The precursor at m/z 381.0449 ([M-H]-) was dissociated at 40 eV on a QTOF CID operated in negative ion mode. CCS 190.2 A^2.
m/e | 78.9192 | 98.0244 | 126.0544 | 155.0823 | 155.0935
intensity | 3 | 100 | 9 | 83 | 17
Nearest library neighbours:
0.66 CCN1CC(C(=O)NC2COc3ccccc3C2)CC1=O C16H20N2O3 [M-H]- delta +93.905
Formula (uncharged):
C16H19BrN2O4
Parent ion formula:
C16H18BrN2O4-
What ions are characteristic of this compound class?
78.9192 = bromide
Compound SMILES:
CCN1CC(C(=O)NC(CC(=O)O)c2cccc(Br)c2)CC1=O
